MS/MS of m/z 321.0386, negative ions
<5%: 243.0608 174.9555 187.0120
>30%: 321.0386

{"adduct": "[M-H]-", "formula": "C11H15FN2O4S2", "smiles": "c1cc(S(=O)(=O)N2CCCC2)c(F)cc1NS(C)(=O)=O", "instrument": "Orbitrap ID-X", "collision_energy": "20% (normalized)"}
